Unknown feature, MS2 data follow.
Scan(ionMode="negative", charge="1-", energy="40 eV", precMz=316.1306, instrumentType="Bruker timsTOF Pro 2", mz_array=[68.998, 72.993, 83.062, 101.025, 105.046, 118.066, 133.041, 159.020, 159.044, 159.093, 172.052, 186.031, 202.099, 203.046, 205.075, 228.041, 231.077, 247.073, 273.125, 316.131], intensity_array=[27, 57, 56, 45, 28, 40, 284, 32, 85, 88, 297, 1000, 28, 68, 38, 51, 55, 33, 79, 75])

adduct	[M-H]-
formula	C16H19N3O4
smiles	CC(C)c1noc(-c2ccc(NC(=O)C3COCCO3)cc2)n1
